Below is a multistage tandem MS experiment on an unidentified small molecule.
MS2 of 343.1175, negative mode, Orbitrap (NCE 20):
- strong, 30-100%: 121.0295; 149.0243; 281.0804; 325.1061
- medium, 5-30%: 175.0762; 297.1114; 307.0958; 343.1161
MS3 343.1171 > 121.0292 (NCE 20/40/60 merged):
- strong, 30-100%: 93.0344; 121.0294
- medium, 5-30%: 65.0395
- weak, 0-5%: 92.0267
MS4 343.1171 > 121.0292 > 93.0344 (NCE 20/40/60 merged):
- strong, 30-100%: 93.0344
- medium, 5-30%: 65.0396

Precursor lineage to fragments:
C19H19O6- -(C12H14O4)-> C7H5O2- -(CO)-> C6H5O-
How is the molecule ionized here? [M-H]-. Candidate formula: C19H20O6. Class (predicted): Tetralins. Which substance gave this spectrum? Elmycin A. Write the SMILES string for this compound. CC1CC(=O)C2=C(C1)CC(O)C1(O)C2C(=O)c2cccc(O)c2C1O. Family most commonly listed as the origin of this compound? Streptomycetaceae.
